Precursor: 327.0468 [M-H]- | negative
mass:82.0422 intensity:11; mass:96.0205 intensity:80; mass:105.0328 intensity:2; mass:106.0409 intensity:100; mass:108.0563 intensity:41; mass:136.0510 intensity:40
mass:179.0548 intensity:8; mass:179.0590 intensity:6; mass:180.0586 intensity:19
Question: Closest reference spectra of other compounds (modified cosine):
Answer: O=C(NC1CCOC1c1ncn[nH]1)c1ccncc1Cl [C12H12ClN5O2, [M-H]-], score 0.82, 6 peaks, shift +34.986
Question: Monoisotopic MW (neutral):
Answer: 328.0539
Question: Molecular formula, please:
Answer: C13H11ClF2N4O2
Question: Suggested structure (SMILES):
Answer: O=C(NC1CCOC1c1ncn[nH]1)c1cc(F)c(F)cc1Cl
Question: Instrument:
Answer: Bruker timsTOF Pro 2
Question: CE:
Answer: 60 eV
Question: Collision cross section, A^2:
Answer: 170.9
